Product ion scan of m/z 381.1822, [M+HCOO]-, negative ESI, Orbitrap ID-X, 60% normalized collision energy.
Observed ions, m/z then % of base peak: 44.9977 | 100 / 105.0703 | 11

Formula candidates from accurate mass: C21H24N2O2 (+0.7 ppm), C13H25F5N2O2 (+1.1 ppm), C14H24N8S (-1.4 ppm), C15H30Cl2N4 (-2.2 ppm), C11H25FN8OS (-4.8 ppm); 17 CHNOPSFCl formulas within 5 ppm
Predicted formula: C21H24N2O2
Deduced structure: Cc1cccc(CC(=O)Nc2ccc(C)c(N3CCCCC3=O)c2)c1
